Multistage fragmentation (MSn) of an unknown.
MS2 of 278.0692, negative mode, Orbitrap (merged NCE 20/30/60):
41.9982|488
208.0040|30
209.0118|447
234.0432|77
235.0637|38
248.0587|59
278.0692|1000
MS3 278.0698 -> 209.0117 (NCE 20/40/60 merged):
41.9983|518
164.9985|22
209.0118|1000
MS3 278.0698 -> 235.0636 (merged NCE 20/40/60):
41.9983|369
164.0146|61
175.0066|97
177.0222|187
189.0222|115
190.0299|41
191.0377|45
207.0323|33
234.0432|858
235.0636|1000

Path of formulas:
C13H13ClN3O2- -(CHNO)-> C12H12ClN2O-
ADDUCT	[M-H]-
FORMULA	C13H14ClN3O2
CLASS	Halobenzenes
NAME	Imepitoin
SMILES	O=C1N=C(N2CCOCC2)CN1c1ccc(Cl)cc1
